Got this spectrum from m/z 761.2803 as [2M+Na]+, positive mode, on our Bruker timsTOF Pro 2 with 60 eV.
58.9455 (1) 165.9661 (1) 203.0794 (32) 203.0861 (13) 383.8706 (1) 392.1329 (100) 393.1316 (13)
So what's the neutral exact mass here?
369.1437
Chemical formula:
C18H19N5O4
Major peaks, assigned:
392.1329 C18H19N5NaO4+; 203.0794 C9H12N2NaO2+
Canonical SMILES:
n1c(-c2ccco2)cc(NC(=O)NCc2cccc(OCC(N)=O)c2)n1C
